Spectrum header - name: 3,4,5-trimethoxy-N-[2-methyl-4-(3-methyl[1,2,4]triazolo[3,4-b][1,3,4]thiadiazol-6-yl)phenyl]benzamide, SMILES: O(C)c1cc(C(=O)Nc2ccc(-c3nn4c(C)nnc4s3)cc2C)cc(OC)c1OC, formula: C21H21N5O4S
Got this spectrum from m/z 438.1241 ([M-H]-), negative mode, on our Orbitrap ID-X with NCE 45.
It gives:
data = {408.078: (100, "C19H14N5O4S-"), 113.005: 84, 295.073: 77, 310.096: 56, 325.120: 54, 137.025: 17, 423.101: (8, "C20H17N5O4S-"), 422.093: (8, "C20H16N5O4S-"), 309.087: 7, 281.094: 6, 135.033: 5, 438.124: (5, "C21H20N5O4S-"), 378.069: 5, 393.051: 5, 282.102: 4}
